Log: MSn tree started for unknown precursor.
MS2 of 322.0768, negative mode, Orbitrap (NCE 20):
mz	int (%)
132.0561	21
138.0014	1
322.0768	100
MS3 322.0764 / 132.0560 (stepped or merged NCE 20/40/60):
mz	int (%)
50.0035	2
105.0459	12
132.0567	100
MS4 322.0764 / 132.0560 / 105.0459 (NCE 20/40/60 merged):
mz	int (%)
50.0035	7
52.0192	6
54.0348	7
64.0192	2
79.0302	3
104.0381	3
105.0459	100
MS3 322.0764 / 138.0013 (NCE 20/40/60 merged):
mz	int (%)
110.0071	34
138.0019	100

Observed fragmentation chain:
C16H12N5OS-, minus C9H6N2OS gives C7H6N3-, minus CHN gives C6H5N2-
Which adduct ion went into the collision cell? [M-H]-. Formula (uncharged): C16H13N5OS. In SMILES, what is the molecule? Cc1cn2nc(C(=O)Nc3nc4c(C)cccc4s3)ccc2n1.
